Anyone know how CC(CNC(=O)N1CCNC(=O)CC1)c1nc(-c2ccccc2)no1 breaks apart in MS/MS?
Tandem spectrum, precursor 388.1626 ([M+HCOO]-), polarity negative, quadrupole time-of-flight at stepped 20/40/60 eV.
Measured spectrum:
strong (>30%): 156.078 168.078 173.072 342.157
medium (5-30%): 113.072 158.049
Ion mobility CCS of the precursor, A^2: 197.0
